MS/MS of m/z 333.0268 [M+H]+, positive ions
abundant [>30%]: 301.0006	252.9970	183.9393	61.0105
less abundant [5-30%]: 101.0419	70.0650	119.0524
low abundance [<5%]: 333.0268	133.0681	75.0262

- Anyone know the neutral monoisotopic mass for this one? 332.0194
- Neutral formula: C12H17BrN2O2S
- Connectivity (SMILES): C(CCSC)(CNC(=O)c1cncc(Br)c1)OC
- Which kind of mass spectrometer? Orbitrap ID-X
- Which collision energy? NCE 20%
